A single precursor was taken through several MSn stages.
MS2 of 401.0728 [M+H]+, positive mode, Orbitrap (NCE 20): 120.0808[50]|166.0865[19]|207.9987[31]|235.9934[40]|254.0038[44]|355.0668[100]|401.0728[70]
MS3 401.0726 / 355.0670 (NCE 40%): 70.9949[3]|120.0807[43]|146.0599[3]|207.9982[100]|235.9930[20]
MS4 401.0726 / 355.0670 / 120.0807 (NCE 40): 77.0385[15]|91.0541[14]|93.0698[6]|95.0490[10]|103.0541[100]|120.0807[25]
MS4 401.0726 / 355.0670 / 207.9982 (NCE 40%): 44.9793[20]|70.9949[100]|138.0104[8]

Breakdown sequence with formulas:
C20H18ClN2O3S+, minus CH2O2 gives C19H16ClN2OS+, minus C11H6ClNOS gives C8H10N+
C20H18ClN2O3S+, minus CH2O2 gives C19H16ClN2OS+, minus C9H9NO gives C10H7ClNS+
1. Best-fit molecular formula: C20H17ClN2O3S
2. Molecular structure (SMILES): O=C(Cc1csc(-c2ccc(Cl)cc2)n1)NC(Cc1ccccc1)C(=O)O
